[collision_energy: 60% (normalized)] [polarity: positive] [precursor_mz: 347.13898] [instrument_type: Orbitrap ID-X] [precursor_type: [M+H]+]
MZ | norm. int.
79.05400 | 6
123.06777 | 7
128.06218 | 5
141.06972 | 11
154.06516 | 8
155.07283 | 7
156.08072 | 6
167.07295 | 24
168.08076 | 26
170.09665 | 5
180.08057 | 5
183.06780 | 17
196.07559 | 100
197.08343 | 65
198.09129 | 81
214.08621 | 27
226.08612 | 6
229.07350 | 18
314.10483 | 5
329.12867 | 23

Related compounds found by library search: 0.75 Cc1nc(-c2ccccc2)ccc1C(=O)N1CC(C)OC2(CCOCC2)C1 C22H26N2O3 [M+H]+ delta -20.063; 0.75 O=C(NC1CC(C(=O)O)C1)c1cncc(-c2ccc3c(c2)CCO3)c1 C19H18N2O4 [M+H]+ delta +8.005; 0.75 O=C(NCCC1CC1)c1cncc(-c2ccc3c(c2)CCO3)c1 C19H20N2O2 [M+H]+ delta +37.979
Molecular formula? C21H18N2O3
Substructures: amide; phenol; benzene ring; pyridine
Candidate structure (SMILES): Cc1cccc(O)c1NC(=O)c1cncc(-c2ccc3c(c2)CCO3)c1
